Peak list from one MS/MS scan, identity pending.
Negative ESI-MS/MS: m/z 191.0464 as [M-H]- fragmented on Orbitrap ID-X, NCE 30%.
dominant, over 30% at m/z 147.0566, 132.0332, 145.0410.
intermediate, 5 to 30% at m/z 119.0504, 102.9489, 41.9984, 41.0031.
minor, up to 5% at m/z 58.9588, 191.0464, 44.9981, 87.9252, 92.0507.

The [M-H]- assignment implies a neutral mass of 191.0464 + 1.0073 = 192.0537 Da.
Of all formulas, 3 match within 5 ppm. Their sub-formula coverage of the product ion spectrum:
C9H8N2O3 +1.0 ppm, 93%
C7H10F2N2S +2.1 ppm, 0%
C6H9FN2O4 -5.0 ppm, 6%
A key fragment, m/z 147.0566, matches C8H7N2O- derived from C9H8N2O3 and has no counterpart in C6H9FN2O4.
Looks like C9H8N2O3 is the answer: fragments fit, +1.0 ppm, RDBE 7.
Sub-formulas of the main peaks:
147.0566 C8H7N2O-, loss of carbon dioxide (CO2)
145.0410 C8H5N2O-, loss of formic acid (or H2O + CO) (CH2O2)
132.0332 C7H4N2O-, loss of C2H3O2
41.9984 CNO-, loss of C8H7NO2; cyanate
41.0031 C2HO-, loss of C7H6N2O2
Parts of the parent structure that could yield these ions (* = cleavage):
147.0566 *Cn1[nH]c2ccccc2c1=O
145.0410 *Cn1[nH]c2ccccc2c1=O
132.0332 *n1[nH]c2ccccc2c1=O
Annotation: O=C(O)Cn1[nH]c2ccccc2c1=O, C9H8N2O3
